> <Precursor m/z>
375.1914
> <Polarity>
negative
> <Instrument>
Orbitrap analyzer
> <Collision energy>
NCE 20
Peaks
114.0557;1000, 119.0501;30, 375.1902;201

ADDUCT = [M-H]-
CANDIDATE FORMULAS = C15H28F4N2O4 (+0.4 ppm), C20H28N2O5 (-3.0 ppm), C26H26F2 (-4.2 ppm); 32 CHNOPSFCl formulas within 5 ppm
FORMULA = C20H28N2O5
CLASS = Amino acids, peptides, and analogues
SMILES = CC(C)C(C(=O)N1CCCC1C(=O)O)N(C)C(=O)C(O)Cc1ccccc1
